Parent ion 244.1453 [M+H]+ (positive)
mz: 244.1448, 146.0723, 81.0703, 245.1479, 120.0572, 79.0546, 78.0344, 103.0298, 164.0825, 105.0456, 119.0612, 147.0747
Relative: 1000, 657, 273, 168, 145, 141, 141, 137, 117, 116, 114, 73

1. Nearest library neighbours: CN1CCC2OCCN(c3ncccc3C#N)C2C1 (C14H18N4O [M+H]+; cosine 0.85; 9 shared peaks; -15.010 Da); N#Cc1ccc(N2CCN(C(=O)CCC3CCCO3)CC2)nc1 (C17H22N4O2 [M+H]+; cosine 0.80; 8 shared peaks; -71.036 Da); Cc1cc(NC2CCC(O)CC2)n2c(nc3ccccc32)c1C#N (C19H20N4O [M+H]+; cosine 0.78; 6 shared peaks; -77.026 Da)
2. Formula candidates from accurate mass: C11H18FN3O2 (-1.2 ppm), C14H17N3O (+3.5 ppm), C8H19F2N3O3 (-5.9 ppm); 8 CHNOPSFCl formulas within 10 ppm
3. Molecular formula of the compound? C14H17N3O
4. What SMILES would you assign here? N#Cc1cccnc1N1CCOC2(CCCC2)C1
5. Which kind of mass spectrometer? Bruker timsTOF Pro 2
6. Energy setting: stepped 20/40/60 eV
7. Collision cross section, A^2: 154.0
